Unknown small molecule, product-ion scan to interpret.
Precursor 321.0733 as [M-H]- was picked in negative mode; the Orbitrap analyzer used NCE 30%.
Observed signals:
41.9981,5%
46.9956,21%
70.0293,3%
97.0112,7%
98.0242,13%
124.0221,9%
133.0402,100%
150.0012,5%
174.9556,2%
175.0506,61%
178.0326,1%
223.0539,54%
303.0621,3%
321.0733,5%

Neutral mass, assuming [M-H]-: 321.0733 + 1.0073 = 322.0806 Da.
Mass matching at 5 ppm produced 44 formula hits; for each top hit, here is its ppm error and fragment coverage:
C15H18N2O2S2 -1.2 ppm, 100%
C10H19ClN6S2 +1.4 ppm, 91%
C12H16F2N2O4S +2.1 ppm, 99%
C8H15FN8OS2 +3.6 ppm, 94%
Looks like C15H18N2O2S2 is the answer: fragments fit, -1.2 ppm, RDBE 8.
Main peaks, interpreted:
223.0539 C10H11N2O2S-, loss of C5H6S
175.0506 C9H7N2O2-, loss of C6H10S2
133.0402 C7H5N2O-, loss of C8H12OS2
98.0242 C4H4NO2-, loss of C11H13NS2
46.9956 CH3S-, loss of C14H14N2O2S
Fragments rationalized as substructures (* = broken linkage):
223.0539 *C(C)(O)CNC(=O)c1cccnc1SC
175.0506 *c1ncccc1C(=O)NCC(*)(C)O
133.0402 *CNC(=O)c1cccnc1*
98.0242 *C(=O)NCC(*)(C)O
On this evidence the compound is N-{2-hydroxy-2-[(thiophen-3-yl)methyl]propyl}-2-(methylsulfanyl)pyridine-3-carboxamide (C15H18N2O2S2), SMILES CSc1ncccc1C(=O)NCC(C)(O)Cc1ccsc1.
